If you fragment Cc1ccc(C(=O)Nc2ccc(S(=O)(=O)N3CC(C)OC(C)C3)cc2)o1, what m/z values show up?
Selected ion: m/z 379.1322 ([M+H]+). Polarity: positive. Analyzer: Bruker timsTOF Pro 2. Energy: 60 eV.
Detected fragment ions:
strong (>30%): 109.0288 [C6H5O2+]
medium (5-30%): 144.0811 [C10H10N+] 143.0729 [C10H9N+] 142.0653 [C10H8N+] 200.0712 [C12H10NO2+] 115.0547 65.0391 [C5H5+] 172.0757 [C11H10NO+]
Collision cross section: 195.7
